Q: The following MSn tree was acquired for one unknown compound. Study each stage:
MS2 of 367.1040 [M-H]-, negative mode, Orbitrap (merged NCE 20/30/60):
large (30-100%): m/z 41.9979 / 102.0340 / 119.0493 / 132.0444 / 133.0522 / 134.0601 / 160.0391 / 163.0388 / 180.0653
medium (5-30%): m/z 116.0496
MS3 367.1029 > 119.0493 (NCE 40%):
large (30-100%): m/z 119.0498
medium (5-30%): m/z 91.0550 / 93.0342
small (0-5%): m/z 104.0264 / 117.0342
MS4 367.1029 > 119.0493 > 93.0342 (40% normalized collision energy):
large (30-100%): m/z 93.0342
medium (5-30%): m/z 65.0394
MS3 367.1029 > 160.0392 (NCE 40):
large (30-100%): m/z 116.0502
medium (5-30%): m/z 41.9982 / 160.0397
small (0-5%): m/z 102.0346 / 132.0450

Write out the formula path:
C18H15N4O5- -(C10H8N4O4)-> C8H7O- -(C2H2)-> C6H5O-
Empirical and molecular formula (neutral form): C18H16N4O5. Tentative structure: O=C(Cn1nnc2ccccc2c1=O)NC(Cc1ccc(O)cc1)C(=O)O.
